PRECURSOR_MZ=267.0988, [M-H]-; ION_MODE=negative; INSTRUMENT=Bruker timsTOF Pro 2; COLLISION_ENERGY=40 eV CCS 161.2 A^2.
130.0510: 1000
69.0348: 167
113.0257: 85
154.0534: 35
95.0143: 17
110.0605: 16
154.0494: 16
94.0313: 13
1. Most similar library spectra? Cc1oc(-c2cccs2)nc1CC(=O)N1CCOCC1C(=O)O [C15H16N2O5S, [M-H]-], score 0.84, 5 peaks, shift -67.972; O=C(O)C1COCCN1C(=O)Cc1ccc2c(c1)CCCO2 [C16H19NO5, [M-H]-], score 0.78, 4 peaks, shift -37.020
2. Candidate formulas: C12H16N2O5 (+0.6 ppm), C7H17ClN6O3 (+3.8 ppm), C15H15F3O (-5.3 ppm); 23 CHNOPSFCl formulas within 10 ppm
3. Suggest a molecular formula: C12H16N2O5
4. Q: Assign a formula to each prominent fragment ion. 130.0510 C5H8NO3-; 113.0257 C5H5O3-; 69.0348 C4H5O-
5. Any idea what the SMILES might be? O1CCN(C(=O)Cc2c(C)noc2C)C(C(=O)O)C1
